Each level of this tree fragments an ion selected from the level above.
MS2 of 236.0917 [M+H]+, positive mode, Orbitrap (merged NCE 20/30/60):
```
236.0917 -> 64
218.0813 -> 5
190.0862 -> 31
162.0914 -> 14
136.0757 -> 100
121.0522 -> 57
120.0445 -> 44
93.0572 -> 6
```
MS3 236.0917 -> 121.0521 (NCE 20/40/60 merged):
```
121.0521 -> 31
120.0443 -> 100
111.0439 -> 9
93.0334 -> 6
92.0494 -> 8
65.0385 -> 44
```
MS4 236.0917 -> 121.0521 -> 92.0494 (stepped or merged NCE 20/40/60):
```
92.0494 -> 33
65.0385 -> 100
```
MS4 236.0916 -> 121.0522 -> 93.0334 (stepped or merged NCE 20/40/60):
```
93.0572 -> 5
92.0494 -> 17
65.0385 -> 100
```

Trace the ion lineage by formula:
C12H14NO4+ -(C5H7O3)-> C7H7NO+ -(CHO)-> C6H6N+
C12H14NO4+ -(C5H7O3)-> C7H7NO+ -(CH2N)-> C6H5O+
Empirical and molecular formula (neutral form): C12H13NO4. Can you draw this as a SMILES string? O(C)c1ccccc1N1CC(C(=O)O)CC1=O.
